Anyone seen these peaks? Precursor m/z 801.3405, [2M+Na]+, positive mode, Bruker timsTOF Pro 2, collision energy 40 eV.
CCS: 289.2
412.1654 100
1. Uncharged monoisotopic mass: 389.1751
2. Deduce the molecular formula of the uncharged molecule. C20H24FN3O4
3. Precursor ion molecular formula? C40H48F2N6NaO8+
